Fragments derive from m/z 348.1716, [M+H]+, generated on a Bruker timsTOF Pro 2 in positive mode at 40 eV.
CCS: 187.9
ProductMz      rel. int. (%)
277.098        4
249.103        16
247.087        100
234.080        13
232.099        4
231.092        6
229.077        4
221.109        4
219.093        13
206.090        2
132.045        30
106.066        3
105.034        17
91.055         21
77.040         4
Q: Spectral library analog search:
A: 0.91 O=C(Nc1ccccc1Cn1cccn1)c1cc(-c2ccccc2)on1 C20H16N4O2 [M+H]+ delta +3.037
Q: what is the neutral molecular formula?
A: C21H21N3O2
Q: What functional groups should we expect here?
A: amide, tertiary amine, benzene ring, pyrrolidine
Q: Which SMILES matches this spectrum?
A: O=C(Nc1ccccc1CN1CCCC1)c1cc(-c2ccccc2)on1
Q: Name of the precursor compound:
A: 5-phenyl-N-{2-[(pyrrolidin-1-yl)methyl]phenyl}-1,2-oxazole-3-carboxamide
